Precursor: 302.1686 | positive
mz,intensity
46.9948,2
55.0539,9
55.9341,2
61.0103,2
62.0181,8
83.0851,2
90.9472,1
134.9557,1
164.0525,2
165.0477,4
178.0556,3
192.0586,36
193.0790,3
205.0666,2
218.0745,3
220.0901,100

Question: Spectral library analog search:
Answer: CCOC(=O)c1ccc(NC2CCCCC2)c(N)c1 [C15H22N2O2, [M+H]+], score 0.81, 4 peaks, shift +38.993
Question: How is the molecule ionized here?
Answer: [M+H]+
Question: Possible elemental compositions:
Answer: C17H23N3S (+0.2 ppm), C13H26ClF2NO2 (-2.3 ppm), C14H24FN3OS (-3.6 ppm); 10 CHNOPSFCl formulas within 5 ppm
Question: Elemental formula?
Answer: C17H23N3S
Question: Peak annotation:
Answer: 220.0901 C11H14N3S+; 218.0745 C11H12N3S+; 192.0586 C9H10N3S+; 178.0556 C9H10N2S+; 55.0539 C4H7+
Question: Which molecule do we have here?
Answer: GNF-Pf-4654
Question: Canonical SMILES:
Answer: CN(c1ncnc2sc3c(c12)CCCC3)C1CCCCC1
Question: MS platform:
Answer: Orbitrap ID-X
Question: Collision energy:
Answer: 60% (normalized)
